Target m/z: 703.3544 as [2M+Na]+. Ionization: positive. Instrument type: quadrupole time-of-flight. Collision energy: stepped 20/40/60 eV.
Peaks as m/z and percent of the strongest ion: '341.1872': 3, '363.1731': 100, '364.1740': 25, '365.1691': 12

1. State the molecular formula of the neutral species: C17H28N2O3S
